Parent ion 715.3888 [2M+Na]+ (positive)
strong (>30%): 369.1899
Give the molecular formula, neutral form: C18H26N4O3
From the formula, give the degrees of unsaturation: 8
Instrument: Bruker timsTOF Pro 2
CE: 20 eV
Collision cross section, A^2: 260.9
